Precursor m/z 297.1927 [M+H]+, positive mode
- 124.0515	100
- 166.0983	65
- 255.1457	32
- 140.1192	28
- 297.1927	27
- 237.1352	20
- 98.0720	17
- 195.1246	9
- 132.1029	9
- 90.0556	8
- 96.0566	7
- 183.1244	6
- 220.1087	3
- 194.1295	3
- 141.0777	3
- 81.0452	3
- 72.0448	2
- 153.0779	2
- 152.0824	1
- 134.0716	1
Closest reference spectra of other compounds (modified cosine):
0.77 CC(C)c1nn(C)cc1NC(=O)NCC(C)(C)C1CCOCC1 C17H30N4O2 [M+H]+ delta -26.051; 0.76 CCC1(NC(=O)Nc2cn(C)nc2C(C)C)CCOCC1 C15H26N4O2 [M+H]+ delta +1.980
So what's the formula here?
C14H24N4O3
Formula, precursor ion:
C14H25N4O3+
Give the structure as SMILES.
Cc1cc(NC(=O)NCCC(=O)OC(C)C)nn1C(C)C
Exam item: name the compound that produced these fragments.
propan-2-yl 3-({[5-methyl-1-(propan-2-yl)-1H-pyrazol-3-yl]carbamoyl}amino)propanoate
Which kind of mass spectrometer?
Bruker timsTOF Pro 2
Energy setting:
20/40/60 eV combined
CCS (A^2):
175.7
